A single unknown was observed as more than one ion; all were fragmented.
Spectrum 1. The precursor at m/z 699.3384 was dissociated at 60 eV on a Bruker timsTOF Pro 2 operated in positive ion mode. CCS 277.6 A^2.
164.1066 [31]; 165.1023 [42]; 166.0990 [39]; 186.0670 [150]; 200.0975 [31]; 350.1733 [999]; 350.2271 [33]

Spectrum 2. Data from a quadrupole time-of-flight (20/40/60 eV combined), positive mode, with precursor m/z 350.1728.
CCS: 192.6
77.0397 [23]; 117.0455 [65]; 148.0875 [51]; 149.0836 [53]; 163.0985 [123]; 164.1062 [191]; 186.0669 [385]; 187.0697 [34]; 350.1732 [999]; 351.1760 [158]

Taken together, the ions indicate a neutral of 349.1656 from 699.3384 as [2M+H]+, 349.1655 from 350.1728 as [M+H]+.
FORMULA	C18H19N7O
FRAGMENTS	from the [2M+H]+ precursor, 350.1733 C18H20N7O+; 186.0670 C10H8N3O+
SMILES	CNc1cc2c(nn1)CCN(C(=O)c1nn(-c3ccccc3)nc1C)C2
